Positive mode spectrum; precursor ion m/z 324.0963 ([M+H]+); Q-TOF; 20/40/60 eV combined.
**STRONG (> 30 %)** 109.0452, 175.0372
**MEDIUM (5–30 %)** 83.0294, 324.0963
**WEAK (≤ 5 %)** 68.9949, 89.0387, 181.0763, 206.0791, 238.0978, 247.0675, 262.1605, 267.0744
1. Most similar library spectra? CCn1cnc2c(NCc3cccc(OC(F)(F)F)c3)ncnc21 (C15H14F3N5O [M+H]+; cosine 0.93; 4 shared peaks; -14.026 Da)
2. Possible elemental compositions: C13H17F3NO3P (-2.4 ppm), C15H12F3N3O2 (+2.7 ppm), C15H18ClN3OS (+9.6 ppm), C14H20ClF2NOS (-9.9 ppm); 65 CHNOPSFCl formulas within 10 ppm
3. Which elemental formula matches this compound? C15H12F3N3O2
4. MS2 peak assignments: 267.0744 C13H10F3N2O+; 175.0372 C8H6F3O+; 68.9949 CF3+
5. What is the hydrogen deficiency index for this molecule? 10
6. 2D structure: CN(Cc1cccc(OC(F)(F)F)c1)C(=O)c1cc(C#N)c[nH]1
